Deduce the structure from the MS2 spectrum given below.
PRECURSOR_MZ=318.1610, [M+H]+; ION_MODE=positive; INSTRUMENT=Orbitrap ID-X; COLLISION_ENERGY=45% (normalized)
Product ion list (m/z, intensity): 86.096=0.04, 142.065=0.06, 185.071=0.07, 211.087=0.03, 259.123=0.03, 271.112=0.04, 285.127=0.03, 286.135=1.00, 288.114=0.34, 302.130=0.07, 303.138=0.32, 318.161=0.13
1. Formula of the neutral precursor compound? C20H19N3O
2. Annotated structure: COc1cc(=C2C=c3ccccc3=N2)[nH]c1=Cc1[nH]c(C)cc1C
3. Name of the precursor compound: Obatoclax
